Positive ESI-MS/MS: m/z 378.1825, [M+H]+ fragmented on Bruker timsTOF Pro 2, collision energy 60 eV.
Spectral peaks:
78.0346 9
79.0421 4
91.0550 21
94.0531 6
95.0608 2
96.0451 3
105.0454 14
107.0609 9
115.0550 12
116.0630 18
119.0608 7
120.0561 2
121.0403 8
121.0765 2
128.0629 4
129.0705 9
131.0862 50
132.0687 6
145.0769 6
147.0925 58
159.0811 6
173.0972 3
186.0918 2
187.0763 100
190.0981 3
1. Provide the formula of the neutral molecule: C22H23N3O3
2. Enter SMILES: Cc1ccc(C)c2c(C)c(C(=O)NC3CCCN(c4cccnc4)C3=O)oc12
